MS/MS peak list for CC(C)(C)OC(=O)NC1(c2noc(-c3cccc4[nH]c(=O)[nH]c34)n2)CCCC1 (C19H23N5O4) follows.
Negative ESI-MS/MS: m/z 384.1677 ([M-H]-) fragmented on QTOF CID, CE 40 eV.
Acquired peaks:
m/z (Th)                Relative intensity (%)
129.0341                4
132.0332                10
133.0406                6
157.0285                27
158.0365                11
159.0206                11
200.0343                100
201.0417                45
267.0892                8
284.1157                4
